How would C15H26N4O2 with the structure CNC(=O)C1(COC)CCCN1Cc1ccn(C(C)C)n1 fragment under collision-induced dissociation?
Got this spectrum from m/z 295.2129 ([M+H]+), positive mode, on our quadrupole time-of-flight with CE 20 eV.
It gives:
- high (30-100%): 295.213 [C15H27N4O2+] 236.177 [C13H22N3O+] 123.092 [C7H11N2+]
- mid (5-30%): 263.187 [C14H23N4O+] 81.045 [C4H5N2+]
- low (0-5%): 154.134 [C8H16N3+] 114.092 [C6H12NO+]
Collision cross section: 170.7
